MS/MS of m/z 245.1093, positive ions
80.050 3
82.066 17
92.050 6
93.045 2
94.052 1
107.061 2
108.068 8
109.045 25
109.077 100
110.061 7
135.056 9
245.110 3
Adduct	[M+H]+
Candidate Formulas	C6H15ClF2N6 (+2.2 ppm), C14H13FN2O (+3.4 ppm), C14H16N2S (-5.7 ppm); 14 CHNOPSFCl formulas within 10 ppm
Formula	C14H13FN2O
Precursor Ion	C14H14FN2O+
Fragments	135.056 C7H7N2O+, 109.077 C6H9N2+, 109.045 C7H6F+, 108.068 C6H8N2+
Smiles	Cc1ncccc1NC(=O)Cc1ccc(F)cc1
Instrument	Bruker timsTOF Pro 2
Collision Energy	40 eV
